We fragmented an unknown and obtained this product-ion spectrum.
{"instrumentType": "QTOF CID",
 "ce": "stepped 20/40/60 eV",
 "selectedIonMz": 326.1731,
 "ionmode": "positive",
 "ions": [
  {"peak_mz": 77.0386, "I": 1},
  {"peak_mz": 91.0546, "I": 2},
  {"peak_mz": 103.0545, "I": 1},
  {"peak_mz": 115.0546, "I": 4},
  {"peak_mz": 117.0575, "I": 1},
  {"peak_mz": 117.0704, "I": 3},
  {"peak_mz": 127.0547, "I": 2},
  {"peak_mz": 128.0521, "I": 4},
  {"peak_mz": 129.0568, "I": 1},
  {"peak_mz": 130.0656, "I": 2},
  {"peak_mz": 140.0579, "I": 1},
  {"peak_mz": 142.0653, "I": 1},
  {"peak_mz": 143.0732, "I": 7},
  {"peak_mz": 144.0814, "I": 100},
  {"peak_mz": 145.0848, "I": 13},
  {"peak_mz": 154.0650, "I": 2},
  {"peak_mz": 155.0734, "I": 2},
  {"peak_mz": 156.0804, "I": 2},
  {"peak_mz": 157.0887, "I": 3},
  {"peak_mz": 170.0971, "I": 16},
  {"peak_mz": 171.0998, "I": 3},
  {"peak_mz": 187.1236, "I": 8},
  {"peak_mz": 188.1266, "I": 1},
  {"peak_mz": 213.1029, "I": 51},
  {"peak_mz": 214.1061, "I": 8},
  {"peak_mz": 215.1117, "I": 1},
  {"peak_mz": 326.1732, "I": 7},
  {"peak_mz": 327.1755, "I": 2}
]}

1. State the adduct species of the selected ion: [M+H]+
2. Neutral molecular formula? C16H19N7O
3. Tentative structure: Cn1nnc(CNC(=O)N2CCCn3c(cc4ccccc43)C2)n1
